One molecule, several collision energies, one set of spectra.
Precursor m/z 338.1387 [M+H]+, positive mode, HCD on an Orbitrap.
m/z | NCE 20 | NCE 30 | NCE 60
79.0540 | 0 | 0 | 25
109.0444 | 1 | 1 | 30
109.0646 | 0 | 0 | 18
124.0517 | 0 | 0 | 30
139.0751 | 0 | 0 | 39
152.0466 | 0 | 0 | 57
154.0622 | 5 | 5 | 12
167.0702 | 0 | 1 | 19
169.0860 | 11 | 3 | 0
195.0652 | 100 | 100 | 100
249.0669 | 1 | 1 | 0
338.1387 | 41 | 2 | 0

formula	C20H19NO4
smiles	COc1cc(C(=O)Nc2ccc3ccccc3c2)cc(OC)c1OC
